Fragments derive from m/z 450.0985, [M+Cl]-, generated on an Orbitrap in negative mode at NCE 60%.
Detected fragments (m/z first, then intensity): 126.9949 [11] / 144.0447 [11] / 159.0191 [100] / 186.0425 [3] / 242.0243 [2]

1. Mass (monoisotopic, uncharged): 415.1299
2. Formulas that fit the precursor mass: C21H22ClN3O4 (-1.9 ppm), C13H22N9O3PS (-3.1 ppm), C20H14FN9O (-3.5 ppm); 80 CHNOPSFCl formulas within 5 ppm
3. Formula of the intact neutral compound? C21H22ClN3O4
4. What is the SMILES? CC(Oc1ccccc1Cl)C(=O)Nc1ccc2onc(CN3CCOCC3)c2c1
